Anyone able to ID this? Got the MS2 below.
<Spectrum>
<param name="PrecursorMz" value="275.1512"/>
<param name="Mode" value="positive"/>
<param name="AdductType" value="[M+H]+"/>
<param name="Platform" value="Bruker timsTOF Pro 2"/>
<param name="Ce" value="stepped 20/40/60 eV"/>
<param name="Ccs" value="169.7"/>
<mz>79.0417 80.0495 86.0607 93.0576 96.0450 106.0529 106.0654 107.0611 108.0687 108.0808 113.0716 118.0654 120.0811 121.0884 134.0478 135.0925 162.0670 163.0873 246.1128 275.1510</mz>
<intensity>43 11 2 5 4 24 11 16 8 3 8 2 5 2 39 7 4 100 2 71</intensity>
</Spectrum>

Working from [M+H]+: M = 275.1512 - 1.0073 = 274.1439 Da.
Tolerance 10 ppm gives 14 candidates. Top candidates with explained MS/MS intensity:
C6H20ClFN8O +2.4 ppm, 63%
C14H18N4O2 +3.5 ppm, 100%
C9H19ClN8 +6.6 ppm, 94%
Anyone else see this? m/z 113.0716 fits C5H9N2O+ from C14H18N4O2 but nothing from C9H19ClN8.
Best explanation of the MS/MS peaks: C14H18N4O2 (+3.5 ppm, RDBE 8).
Product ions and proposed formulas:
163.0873 C9H11N2O+, loss of C5H8N2O
134.0478 C7H6N2O+, loss of C7H13N2O
107.0611 C6H7N2+, loss of C8H12N2O2
106.0529 C6H6N2+, loss of C8H13N2O2
79.0417 C5H5N+, loss of C9H14N3O2
Matched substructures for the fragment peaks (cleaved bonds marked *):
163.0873 *C(=O)NC(CC)c1ccncc1
134.0478 *C(=O)NC(*)c1ccncc1
107.0611 *NC(*)c1ccncc1
106.0529 *NC(*)c1ccncc1
The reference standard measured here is 3-(3,5-dimethyl-1,2-oxazol-4-yl)-1-[1-(pyridin-4-yl)propyl]urea, C14H18N4O2, n1oc(C)c(NC(=O)NC(CC)c2ccncc2)c1C.
This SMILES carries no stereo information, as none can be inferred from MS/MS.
